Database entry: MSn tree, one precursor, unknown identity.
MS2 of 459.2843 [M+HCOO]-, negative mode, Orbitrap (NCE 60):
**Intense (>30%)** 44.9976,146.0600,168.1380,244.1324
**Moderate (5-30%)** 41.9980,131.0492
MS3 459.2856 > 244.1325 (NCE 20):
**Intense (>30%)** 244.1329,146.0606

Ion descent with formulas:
C26H39N2O5- -(C11H21NO3)-> C15H18NO2-
- Composition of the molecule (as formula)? C25H38N2O3
- Give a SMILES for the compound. CC(C)C1CCC(C(=O)NC(Cc2ccccc2)C(=O)NCC2CCOCC2)CC1
